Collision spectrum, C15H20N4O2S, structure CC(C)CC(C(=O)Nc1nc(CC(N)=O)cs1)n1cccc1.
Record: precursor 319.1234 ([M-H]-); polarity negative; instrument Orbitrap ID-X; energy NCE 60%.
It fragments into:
41.0140;181
41.9980;74 CNO-
57.9751;68
66.0343;59 C4H4N-
71.9908;24
113.0172;914 C4H5N2S-
137.0713;27 C7H9N2O-
196.0792;23 C10H14NOS-
204.1132;999
